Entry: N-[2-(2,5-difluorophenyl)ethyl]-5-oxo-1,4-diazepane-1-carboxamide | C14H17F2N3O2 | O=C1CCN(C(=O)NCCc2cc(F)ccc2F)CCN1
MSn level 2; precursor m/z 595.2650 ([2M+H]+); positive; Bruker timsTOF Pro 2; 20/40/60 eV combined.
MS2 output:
data:
- moz: 73.076
  intensity: 0.06
- moz: 86.060
  intensity: 0.43
- moz: 98.059
  intensity: 0.08
- moz: 99.056
  intensity: 0.09
- moz: 115.087
  intensity: 1.00
- moz: 298.137
  intensity: 0.96
